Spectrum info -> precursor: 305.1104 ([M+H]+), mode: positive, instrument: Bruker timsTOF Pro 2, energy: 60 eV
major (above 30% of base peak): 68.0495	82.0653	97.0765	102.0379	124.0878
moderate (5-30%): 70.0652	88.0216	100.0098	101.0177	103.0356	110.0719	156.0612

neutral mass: 304.1028
precursor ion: C11H21N4O2S2+
fragments: 102.0379 C4H8NS+, 101.0177 C3H5N2S+, 97.0765 C5H9N2+, 82.0653 C5H8N+, 68.0495 C4H6N+
formula: C11H20N4O2S2
rdbe: 4
groups: aniline nitrogen; sulfonamide
smiles: CCCc1nsc(N2CCCN(S(C)(=O)=O)CC2)n1
